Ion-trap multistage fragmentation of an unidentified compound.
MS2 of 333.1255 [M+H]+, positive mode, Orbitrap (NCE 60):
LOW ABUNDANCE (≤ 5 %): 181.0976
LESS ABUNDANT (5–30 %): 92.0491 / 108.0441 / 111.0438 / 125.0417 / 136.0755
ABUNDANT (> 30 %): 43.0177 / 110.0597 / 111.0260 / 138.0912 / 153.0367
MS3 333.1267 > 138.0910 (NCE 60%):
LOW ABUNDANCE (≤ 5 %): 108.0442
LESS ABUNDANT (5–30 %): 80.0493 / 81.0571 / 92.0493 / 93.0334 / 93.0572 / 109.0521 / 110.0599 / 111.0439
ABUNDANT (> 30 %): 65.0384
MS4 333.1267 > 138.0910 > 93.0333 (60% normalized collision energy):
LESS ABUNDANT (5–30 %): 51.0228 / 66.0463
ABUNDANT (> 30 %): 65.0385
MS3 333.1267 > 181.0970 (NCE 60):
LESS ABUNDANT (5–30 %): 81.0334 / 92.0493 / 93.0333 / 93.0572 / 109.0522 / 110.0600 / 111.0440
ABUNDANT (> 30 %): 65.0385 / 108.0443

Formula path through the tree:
C17H21N2O3S+ -(C9H9NO2S)-> C8H12NO+ -(C2H7N)-> C6H5O+
C17H21N2O3S+ -(C8H8OS)-> C9H13N2O2+
1. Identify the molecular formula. C17H20N2O3S
2. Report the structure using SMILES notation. CCOc1ccc(NC(=O)NCCc2ccc(C(C)=O)s2)cc1
